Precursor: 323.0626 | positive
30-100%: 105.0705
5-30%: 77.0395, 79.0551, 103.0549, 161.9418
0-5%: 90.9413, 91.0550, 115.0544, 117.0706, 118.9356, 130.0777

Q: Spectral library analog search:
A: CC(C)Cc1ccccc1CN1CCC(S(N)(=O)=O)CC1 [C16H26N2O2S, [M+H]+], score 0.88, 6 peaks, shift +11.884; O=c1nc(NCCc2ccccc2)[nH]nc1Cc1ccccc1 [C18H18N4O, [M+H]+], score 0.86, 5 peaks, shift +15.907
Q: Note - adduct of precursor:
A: [M+H]+
Q: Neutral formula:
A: C15H15ClN2O2S
Q: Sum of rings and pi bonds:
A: 9
Q: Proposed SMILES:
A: C=CCN(CCc1ccccc1)C(=O)c1snc(O)c1Cl
Q: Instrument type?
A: Bruker timsTOF Pro 2
Q: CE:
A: 40 eV
Q: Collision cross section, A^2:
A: 166.6
